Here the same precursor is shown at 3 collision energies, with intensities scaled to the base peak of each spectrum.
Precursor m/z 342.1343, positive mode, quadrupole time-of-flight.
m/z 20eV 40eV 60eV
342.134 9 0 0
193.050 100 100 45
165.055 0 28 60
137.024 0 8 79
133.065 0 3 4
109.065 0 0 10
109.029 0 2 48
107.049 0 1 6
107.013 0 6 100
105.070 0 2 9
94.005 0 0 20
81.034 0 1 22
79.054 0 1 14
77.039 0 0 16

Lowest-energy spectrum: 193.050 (C10H9O4+) on top. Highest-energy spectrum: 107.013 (C6H3O2+) on top.
Adduct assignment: [M+H]+
For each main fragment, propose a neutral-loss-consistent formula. 193.050 C10H9O4+; 165.055 C9H9O3+; 137.024 C7H5O3+; 109.065 C7H9O+; 109.029 C6H5O2+; 107.013 C6H3O2+; 79.054 C6H7+; 77.039 C6H5+
What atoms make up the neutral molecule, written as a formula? C19H19NO5
In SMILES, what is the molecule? COc1cc(C(=O)NCC2Cc3ccccc3O2)cc2c1OCCO2
